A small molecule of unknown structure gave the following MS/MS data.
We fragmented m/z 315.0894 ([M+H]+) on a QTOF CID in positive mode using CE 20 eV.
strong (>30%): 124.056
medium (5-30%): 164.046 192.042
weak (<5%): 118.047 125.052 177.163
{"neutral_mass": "314.0815", "precursor_ion": "C15H12FN4O3+", "fragments": "192.042 C8H6N3O3+, 164.046 C7H6N3O2+, 124.056 C7H7FN+", "formula": "C15H11FN4O3", "rdbe": "12", "groups": "aniline nitrogen, nitro, benzene ring, aryl fluoride", "smiles": "O=[N+]([O-])c1cccc(-c2noc(CNc3cccc(F)c3)n2)c1"}
